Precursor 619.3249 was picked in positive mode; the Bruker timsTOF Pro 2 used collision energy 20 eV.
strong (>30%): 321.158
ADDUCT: [2M+Na]+
FORMULA: C18H22N2O2
PRECURSOR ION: C36H44N4NaO4+
FRAGMENTS: 321.158 C18H22N2NaO2+
